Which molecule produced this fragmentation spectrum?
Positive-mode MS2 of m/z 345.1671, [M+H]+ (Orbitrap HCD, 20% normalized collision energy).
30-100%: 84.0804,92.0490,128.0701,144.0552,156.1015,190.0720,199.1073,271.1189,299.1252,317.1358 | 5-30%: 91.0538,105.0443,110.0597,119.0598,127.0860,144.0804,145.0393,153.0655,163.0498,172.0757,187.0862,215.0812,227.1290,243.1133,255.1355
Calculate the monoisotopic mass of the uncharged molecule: 344.1597
Precursor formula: C16H21N6O3+
Determine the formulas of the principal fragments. 317.1358 C14H17N6O3+; 299.1252 C14H15N6O2+; 199.1073 C9H15N2O3+; 190.0720 C8H8N5O+; 156.1015 C8H14NO2+; 128.0701 C6H10NO2+; 92.0490 C6H6N+; 84.0804 C5H10N+
What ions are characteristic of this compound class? 84.0804 = tetrahydropyridinium (piperidine type)
Determine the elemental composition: C16H20N6O3
Present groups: amide, carbamate, benzene ring, piperidine
Can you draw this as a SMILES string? CCOC(=O)N1CCC(NC(=O)c2nnn(-c3ccccc3)n2)CC1
